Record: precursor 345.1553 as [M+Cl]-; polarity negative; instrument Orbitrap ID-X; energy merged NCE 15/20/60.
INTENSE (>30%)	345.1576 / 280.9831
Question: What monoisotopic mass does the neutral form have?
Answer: 310.1857
Question: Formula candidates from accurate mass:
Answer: C17H24F2N2O (+0.7 ppm), C14H31ClN2OS (+4.3 ppm), C15H29F2O2P (-4.6 ppm); 10 CHNOPSFCl formulas within 5 ppm
Question: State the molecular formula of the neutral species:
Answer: C17H24F2N2O
